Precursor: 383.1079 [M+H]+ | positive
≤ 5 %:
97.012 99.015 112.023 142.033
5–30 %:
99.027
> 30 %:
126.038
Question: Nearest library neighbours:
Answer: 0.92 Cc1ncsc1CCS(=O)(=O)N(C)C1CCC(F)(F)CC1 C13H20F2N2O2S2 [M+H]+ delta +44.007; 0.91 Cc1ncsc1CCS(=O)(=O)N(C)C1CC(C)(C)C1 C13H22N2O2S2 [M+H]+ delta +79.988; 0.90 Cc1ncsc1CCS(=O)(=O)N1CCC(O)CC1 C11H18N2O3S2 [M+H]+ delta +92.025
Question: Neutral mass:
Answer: 382.0997
Question: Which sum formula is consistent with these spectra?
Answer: C15H21F3N2O2S2
Question: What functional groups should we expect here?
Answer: sulfonamide, piperidine, thiazole, trifluoromethyl
Question: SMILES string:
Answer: Cc1ncsc1CCS(=O)(=O)N1CCC(C(F)(F)F)C2(CCC2)C1
Question: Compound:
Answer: 6-[2-(4-methyl-1,3-thiazol-5-yl)ethanesulfonyl]-9-(trifluoromethyl)-6-azaspiro[3.5]nonane
Question: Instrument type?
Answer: Bruker timsTOF Pro 2
Question: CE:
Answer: 60 eV
Question: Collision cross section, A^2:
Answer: 184.6
